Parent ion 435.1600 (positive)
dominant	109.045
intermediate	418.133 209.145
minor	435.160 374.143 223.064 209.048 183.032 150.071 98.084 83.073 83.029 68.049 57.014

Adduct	[M+H]+
Formula	C21H24ClFN4O3
Fragments	418.133 C21H22ClFN3O3+, 374.143 C20H22ClFN3O+, 209.145 C12H18FN2+, 109.045 C7H6F+
Smiles	CC1CN(Cc2ccc(F)cc2)CCN1C(=O)COc1ccc(Cl)cc1NC(N)=O
Instrument	Orbitrap ID-X, MSn scans merged into one pseudo-MS2
Collision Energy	merged NCE 15/20/40/60
